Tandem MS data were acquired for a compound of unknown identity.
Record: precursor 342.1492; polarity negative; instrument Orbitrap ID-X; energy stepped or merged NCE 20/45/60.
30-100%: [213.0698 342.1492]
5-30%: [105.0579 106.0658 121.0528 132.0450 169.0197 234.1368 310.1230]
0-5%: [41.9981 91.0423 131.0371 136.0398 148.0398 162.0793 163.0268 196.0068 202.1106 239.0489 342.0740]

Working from [M-H]-: M = 342.1492 + 1.0073 = 343.1565 Da.
Got 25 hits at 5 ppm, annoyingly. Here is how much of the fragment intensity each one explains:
C15H25N3O4S -0.3 ppm, 100%
C13H19F2N7O2 -1.0 ppm, 82%
C16H18FN7O +2.3 ppm, 81%
C14H23FN5O2P -2.5 ppm, 81%
The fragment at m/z 196.0068 argues against C13H19F2N7O2, since only C15H25N3O4S gives a fit, namely C8H6NO3S-.
Preferred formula C15H25N3O4S -- -0.3 ppm, RDBE 5, strongest fragment support.
Peak-by-peak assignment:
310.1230 C14H20N3O3S-, loss of methanol (CH4O)
234.1368 C13H18N2O2-, loss of C2H6NO2S
213.0698 C9H13N2O2S-, loss of C6H11NO2
169.0197 C7H7NO2S-, loss of C8H17N2O2
132.0450 C8H6NO-, loss of C7H18N2O3S
106.0658 C7H8N-, loss of C8H16N2O4S
105.0579 C7H7N-, loss of C8H17N2O4S
Fragments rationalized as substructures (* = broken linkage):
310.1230 *CCCN(C)C(=O)Nc1ccc(S(=O)(=O)N(C)C)c(C)c1
234.1368 *c1ccc(NC(=O)N(C)CCCOC)cc1C
213.0698 *Nc1ccc(S(=O)(=O)N(C)C)c(C)c1
169.0197 *Nc1ccc(S(*)(=O)=O)c(C)c1
This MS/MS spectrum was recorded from COCCCN(C)C(=O)Nc1ccc(S(=O)(=O)N(C)C)c(C)c1, which has the formula C15H25N3O4S.
